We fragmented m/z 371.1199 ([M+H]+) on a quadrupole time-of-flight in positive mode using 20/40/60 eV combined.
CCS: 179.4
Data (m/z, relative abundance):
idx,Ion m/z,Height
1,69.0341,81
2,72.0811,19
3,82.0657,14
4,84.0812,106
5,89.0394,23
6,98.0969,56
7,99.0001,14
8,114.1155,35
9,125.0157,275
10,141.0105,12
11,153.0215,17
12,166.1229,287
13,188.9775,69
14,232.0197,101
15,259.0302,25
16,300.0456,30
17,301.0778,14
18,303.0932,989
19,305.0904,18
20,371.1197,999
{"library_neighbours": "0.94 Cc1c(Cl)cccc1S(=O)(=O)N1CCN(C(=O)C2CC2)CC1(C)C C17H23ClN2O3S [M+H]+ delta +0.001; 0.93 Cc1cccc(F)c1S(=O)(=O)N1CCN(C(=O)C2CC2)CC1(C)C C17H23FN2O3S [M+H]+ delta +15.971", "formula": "C17H23ClN2O3S", "diagnostic_ions": "125.0157 = chlorobenzyl", "smiles": "Cc1cccc(Cl)c1S(=O)(=O)N1CCN(C(=O)C2CC2)CC1(C)C"}
